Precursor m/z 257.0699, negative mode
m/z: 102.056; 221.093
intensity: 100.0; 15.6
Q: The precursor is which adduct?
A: [M+Cl]-
Q: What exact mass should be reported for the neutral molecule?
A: 222.1004
Q: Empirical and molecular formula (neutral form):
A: C11H14N2O3
Q: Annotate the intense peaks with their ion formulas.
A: 221.093 C11H13N2O3-; 102.056 C4H8NO2-
Q: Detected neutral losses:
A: ClH (hydrogen chloride) to 221.093
Q: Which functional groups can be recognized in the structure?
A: carboxylic acid, urea, benzene ring
Q: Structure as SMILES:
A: CC(C)(NC(=O)Nc1ccccc1)C(=O)O
Q: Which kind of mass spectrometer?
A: Orbitrap ID-X
Q: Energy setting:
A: NCE 20%
